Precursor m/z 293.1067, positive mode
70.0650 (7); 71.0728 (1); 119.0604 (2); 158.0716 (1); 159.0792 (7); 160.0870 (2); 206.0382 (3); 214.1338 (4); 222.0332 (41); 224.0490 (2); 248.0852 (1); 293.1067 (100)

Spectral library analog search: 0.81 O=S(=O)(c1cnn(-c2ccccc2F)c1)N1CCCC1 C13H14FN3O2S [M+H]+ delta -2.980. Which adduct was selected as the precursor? [M+H]+. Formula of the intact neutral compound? C13H16N4O2S. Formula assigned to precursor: C13H17N4O2S+. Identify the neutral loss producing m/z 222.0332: C4H9N. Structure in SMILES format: Cc1ccnc(-n2cc(S(=O)(=O)NC3(C)CC3)cn2)c1. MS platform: Orbitrap ID-X. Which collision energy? NCE 20.
